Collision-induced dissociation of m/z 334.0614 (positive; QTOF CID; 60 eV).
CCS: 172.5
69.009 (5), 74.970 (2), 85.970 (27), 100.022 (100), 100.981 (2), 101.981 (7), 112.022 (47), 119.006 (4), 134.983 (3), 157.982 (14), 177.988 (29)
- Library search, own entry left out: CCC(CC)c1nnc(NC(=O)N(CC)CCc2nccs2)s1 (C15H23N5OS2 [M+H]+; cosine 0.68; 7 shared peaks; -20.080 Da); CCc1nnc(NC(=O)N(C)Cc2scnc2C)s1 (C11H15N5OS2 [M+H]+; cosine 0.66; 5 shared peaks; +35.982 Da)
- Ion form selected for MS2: [M+H]+
- What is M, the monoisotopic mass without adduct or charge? 333.0530
- what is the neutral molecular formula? C11H13F2N5OS2
- Which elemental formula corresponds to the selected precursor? C11H14F2N5OS2+
- Output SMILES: CCN(CCc1nccs1)C(=O)Nc1nnc(C(F)F)s1
